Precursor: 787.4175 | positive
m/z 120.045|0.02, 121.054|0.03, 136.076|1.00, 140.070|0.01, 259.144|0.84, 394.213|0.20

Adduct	[2M+H]+
Neutral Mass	393.2052
Formula	C23H27N3O3
Rdbe	12
Smiles	COc1ccccc1N1CC(C(=O)N2CCCN(c3ccccc3)CC2)CC1=O
Instrument	Bruker timsTOF Pro 2
Collision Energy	60 eV
Ccs	272.9
